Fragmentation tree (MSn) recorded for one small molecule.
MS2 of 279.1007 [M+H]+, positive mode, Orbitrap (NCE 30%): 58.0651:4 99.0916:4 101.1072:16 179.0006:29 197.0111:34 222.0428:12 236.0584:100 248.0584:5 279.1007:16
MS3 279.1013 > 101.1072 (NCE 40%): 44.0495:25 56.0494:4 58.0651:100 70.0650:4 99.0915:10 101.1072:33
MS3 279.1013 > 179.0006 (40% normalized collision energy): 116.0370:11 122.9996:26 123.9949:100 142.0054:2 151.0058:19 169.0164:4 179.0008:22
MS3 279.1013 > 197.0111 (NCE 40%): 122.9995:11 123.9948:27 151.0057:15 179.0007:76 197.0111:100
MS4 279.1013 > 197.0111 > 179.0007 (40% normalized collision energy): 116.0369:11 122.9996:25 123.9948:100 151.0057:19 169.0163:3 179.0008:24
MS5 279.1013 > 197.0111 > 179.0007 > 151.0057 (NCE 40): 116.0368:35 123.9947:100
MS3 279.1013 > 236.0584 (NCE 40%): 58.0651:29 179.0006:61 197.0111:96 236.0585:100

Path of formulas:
C13H16ClN4O+ -(C8H3ClN2O)-> C5H13N2+
C13H16ClN4O+ -(C5H12N2)-> C8H4ClN2O+
C13H16ClN4O+ -(C2H5N)-> C11H11ClN3O+
FORMULA: C13H15ClN4O
SMILES: c12cc(Cl)ccc1[nH]nc2C(=O)N1CCN(C)CC1
